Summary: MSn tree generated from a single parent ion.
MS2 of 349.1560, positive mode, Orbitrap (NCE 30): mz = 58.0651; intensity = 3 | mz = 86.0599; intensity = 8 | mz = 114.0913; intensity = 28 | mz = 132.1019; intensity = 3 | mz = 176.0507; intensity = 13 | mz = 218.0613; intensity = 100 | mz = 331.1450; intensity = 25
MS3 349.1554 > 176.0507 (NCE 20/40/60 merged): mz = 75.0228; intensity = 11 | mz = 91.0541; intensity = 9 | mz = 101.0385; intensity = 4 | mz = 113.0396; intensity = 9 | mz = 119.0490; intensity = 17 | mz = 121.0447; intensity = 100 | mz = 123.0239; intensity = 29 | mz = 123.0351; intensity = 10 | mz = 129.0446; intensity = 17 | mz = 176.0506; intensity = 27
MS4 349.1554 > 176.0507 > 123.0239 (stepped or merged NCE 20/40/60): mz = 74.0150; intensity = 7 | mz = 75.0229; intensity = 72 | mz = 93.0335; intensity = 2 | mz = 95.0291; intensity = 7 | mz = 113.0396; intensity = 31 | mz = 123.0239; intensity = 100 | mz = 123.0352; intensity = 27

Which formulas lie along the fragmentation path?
C18H22FN2O4+ -(C8H15NO3)-> C10H7FNO+
- What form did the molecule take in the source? [M+H]+
- Neutral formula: C18H21FN2O4
- Which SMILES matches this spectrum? O=C(CCc1ncc(-c2ccccc2F)o1)N1CCOCC1CCO
